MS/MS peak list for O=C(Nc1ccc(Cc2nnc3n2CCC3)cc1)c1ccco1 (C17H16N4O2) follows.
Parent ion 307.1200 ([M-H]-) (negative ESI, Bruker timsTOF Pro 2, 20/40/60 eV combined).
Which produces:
# High (above 30% of base peak)
157.041 239.095 [C13H11N4O-] 307.120 [C17H15N4O2-]
# Mid (5-30%)
67.020 [C4H3O-] 213.079 [C11H9N4O-]
# Low (below 5%)
183.056 211.088
